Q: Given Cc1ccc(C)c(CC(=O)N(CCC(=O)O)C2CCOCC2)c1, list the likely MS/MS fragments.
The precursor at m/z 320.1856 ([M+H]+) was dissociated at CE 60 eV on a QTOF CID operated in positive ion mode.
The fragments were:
70.066=0.023 C4H8N+;
77.040=0.060 C6H5+;
79.055=0.025;
91.055=0.294 C7H7+;
93.071=0.044 C7H9+;
103.055=0.067 C8H7+;
104.063=0.095 C8H8+;
115.055=0.027 C9H7+;
117.071=0.109 C9H9+;
119.086=1.000 C9H11+
